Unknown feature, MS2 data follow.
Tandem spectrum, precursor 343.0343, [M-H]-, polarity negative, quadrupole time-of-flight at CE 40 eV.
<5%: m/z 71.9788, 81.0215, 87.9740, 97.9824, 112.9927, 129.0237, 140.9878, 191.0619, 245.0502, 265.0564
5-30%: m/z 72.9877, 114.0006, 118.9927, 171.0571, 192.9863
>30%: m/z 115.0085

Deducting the [M-H]- adduct from the precursor gives 343.0343 + 1.0073 = 344.0416 Da.
formula_candidates=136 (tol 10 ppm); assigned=C12H13FN4O3S2; error=+0.8 ppm; rdbe=8
Explained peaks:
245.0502 C11H9N4OS-, loss of CH3FO2S
192.9863 C3H5N4O2S2-, loss of C9H7FO
115.0085 C2H3N4S-, loss of C10H9FO3S
112.9927 C2HN4S-, loss of C10H11FO3S
97.9824 C2N3S-, loss of C10H12FNO3S
Pretty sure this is CC(C(=O)Nc1nnc(NS(C)(=O)=O)s1)c1ccccc1F - formula checks out as C12H13FN4O3S2.
